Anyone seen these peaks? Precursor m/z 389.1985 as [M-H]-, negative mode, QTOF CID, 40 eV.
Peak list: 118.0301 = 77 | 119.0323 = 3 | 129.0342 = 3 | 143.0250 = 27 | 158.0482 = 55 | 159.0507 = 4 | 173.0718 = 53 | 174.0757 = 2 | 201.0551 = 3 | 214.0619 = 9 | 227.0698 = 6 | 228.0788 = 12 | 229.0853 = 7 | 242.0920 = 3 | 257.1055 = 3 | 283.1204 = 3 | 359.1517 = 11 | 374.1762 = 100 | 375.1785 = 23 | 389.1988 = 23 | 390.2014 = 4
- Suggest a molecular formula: C23H26N4O2
- What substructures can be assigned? amide; methoxy; tertiary amine; benzene ring; piperazine; pyrazole
- Proposed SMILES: COc1ccc(-c2cc(C(=O)N3CCN(C)CC3Cc3ccccc3)[nH]n2)cc1
- Exam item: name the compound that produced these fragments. 2-benzyl-1-[3-(4-methoxyphenyl)-1H-pyrazole-5-carbonyl]-4-methylpiperazine
